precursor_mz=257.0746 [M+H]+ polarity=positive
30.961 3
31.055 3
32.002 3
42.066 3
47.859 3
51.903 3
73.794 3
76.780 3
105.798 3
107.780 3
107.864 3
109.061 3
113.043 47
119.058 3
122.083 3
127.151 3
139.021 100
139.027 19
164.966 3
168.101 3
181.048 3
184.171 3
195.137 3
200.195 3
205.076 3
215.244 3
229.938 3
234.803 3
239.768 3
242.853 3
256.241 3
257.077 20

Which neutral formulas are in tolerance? C14H12N2OS (+1.1 ppm), C13H14ClFO2 (+2.7 ppm), C12H17O2PS (-5.3 ppm), C8H14F2N2O3S (-7.8 ppm); 27 CHNOPSFCl formulas within 10 ppm. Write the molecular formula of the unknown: C14H12N2OS. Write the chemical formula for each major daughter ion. 139.021 C7H7OS+. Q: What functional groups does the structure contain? amide; nitrile; benzene ring; thiophene. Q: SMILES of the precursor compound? Cc1cc(C(=O)Nc2cccc(C#N)c2)sc1C. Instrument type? Bruker timsTOF Pro 2. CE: 20 eV. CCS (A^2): 232.0.
